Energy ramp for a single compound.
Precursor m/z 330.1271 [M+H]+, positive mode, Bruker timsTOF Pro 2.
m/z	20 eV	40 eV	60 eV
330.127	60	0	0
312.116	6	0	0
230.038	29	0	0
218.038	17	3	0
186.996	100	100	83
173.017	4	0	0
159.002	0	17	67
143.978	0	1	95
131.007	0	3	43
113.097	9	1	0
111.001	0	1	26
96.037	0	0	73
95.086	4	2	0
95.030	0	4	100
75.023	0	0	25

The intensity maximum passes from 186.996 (C8H5ClFO2+) at low energy to 95.030 (C6H4F+) at high energy.
FORMULA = C16H21ClFNO3
SMILES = COc1cc(Cl)c(F)c(C(=O)N(C)CCC2CCOCC2)c1
